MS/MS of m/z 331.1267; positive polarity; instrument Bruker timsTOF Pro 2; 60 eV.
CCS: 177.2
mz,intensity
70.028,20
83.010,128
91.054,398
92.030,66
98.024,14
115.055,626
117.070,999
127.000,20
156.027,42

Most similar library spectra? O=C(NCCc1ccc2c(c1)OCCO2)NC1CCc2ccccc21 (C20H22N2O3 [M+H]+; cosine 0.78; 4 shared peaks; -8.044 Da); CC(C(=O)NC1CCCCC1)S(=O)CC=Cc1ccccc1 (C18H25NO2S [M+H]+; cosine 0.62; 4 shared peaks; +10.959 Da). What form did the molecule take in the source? [M+H]+. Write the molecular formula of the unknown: C15H17F3N2O3. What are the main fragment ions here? 117.070 C9H9+; 115.055 C9H7+; 91.054 C7H7+. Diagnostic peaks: 91.054 = benzyl/tropylium. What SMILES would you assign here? O=C(CCNC(=O)OCC(F)(F)F)NC1CCc2ccccc21.
